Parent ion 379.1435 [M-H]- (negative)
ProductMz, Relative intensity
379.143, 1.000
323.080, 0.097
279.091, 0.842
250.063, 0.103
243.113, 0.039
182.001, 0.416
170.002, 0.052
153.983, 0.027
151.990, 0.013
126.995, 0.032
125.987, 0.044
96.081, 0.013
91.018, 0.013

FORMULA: C19H25ClN2O4
FRAGMENTS: 279.091 C14H16ClN2O2-, 250.063 C13H13ClNO2-, 182.001 C8H5ClNO2-
SMILES: CC(C)(C)OC(=O)N1CCC2(CC1)CCN2C(=O)c1ccc(O)c(Cl)c1
NAME: tert-butyl 1-(3-chloro-4-hydroxybenzoyl)-1,7-diazaspiro[3.5]nonane-7-carboxylate
INSTRUMENT: Bruker timsTOF Pro 2
COLLISION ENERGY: 20/40/60 eV combined
CCS: 204.8
